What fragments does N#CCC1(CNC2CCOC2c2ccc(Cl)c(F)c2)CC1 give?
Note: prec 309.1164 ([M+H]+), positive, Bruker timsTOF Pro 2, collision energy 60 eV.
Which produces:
- abundant [over 30%]: 143.0066 146.0536
- less abundant [5 to 30%]: 134.0527 133.0460 148.0562 107.0302 162.0730 149.0637 128.9910 161.0648
- low abundance [up to 5%]: 115.0546 174.0727 135.0619 145.0464 155.0084 169.0218
